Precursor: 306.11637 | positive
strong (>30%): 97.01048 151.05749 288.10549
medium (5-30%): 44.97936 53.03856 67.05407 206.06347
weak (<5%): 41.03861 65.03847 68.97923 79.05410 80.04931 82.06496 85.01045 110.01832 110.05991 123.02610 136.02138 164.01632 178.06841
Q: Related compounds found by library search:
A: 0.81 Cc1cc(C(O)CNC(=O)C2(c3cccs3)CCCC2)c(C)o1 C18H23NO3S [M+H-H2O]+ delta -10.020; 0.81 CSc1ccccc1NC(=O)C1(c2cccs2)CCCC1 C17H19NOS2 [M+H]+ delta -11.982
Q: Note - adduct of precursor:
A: [M+H]+
Q: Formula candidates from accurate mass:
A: C6H15ClF3N9 (0.0 ppm), C8H21ClFN5O2S (+0.8 ppm), C16H19NO3S (+1.7 ppm); 15 CHNOPSFCl formulas within 5 ppm
Q: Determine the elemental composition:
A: C16H19NO3S
Q: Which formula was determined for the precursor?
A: C16H20NO3S+
Q: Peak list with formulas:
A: 288.10549 C16H18NO2S+, 206.06347 C11H12NOS+, 151.05749 C9H11S+, 110.05991 C6H8NO+, 97.01048 C5H5S+, 79.05410 C6H7+, 67.05407 C5H7+, 53.03856 C4H5+
Q: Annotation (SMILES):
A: OC(CNC(=O)C1(c2cccs2)CCCC1)c1ccoc1
Q: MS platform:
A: Orbitrap ID-X, MSn scans merged into one pseudo-MS2
Q: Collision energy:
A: NCE 15/20/40/60 merged
